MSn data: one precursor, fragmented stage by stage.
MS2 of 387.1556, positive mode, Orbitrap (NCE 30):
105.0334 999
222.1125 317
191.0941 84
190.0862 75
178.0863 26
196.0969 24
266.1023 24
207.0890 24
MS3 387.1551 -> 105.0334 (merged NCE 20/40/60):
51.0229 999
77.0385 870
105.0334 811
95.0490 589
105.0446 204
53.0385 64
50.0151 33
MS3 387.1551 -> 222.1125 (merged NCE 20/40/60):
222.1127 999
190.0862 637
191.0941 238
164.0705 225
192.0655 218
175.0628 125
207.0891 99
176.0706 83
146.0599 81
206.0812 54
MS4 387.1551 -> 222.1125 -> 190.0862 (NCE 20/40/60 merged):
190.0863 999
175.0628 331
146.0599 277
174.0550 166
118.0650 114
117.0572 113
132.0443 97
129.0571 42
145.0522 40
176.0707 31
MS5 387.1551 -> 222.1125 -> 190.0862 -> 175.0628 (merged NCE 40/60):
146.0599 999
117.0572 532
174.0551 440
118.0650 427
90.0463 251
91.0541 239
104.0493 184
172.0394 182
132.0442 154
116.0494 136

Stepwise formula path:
C20H23N2O6+ -(C13H18N2O5)-> C7H5O+
C20H23N2O6+ -(C8H7NO3)-> C12H16NO3+ -(CH4O)-> C11H12NO2+ -(CH3)-> C10H9NO2+
adduct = [M+H]+
formula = C20H22N2O6
smiles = COc1cc(N2CC(CNC(=O)c3ccccc3)OC2=O)cc(OC)c1OC
